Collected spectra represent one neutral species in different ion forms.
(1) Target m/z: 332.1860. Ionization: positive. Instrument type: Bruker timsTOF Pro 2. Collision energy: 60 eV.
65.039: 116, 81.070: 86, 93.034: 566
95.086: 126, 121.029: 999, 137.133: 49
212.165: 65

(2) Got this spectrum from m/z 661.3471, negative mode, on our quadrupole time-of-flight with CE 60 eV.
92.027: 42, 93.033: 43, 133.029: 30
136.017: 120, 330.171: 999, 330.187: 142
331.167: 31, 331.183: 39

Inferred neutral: 331.1787 from 332.1860 as [M+H]+, 331.1772 from 661.3471 as [2M-H]-
1. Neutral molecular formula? C19H25NO4
2. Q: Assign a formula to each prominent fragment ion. from the [2M-H]- precursor, 330.171 C19H24NO4-; 136.017 C7H4O3-; 133.029 C8H5O2-; 93.033 C6H5O-; 92.027 C6H4O-
3. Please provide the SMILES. CC1(C)CC2CC(C)(CN2C(=O)COC(=O)c2ccc(O)cc2)C1
